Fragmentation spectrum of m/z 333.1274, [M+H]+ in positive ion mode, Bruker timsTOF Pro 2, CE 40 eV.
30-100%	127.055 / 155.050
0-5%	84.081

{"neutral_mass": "332.1195", "formula": "C17H20N2O3S", "precursor_ion": "C17H21N2O3S+", "fragments": "155.050 C11H7O+, 127.055 C10H7+", "rdbe": "9", "groups": "amide, sulfonamide, benzene ring, piperidine", "smiles": "CS(=O)(=O)N1CCC(NC(=O)c2ccc3ccccc3c2)CC1"}
